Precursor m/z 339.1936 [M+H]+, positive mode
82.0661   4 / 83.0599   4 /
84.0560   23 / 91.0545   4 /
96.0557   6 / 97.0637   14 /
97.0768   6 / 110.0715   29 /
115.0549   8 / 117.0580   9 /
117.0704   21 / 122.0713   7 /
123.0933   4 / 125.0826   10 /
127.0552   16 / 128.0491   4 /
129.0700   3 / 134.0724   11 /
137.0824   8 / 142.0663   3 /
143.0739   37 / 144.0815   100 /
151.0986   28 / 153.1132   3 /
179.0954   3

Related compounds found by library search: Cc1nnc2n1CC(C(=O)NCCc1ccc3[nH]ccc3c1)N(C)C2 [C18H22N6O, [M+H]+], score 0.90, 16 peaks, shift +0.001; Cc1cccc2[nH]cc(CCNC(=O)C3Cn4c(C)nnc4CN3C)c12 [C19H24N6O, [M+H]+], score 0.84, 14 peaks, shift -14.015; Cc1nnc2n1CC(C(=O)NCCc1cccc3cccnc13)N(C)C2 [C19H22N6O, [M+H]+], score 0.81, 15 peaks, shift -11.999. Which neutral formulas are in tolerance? C15H23FN6O2 (-1.0 ppm), C18H22N6O (+2.4 ppm), C16H27N4O2P (-2.5 ppm), C17H26N2O5 (+6.4 ppm), C15H28F2N2O2S (+7.0 ppm); 35 CHNOPSFCl formulas within 10 ppm. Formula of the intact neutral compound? C18H22N6O. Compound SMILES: Cc1nnc2n1CC(C(=O)NCCc1cc3ccccc3[nH]1)N(C)C2. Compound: N-[2-(1H-indol-2-yl)ethyl]-3,7-dimethyl-5H,6H,7H,8H-[1,2,4]triazolo[4,3-a]pyrazine-6-carboxamide. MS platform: Bruker timsTOF Pro 2. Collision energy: 60 eV. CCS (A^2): 170.6.
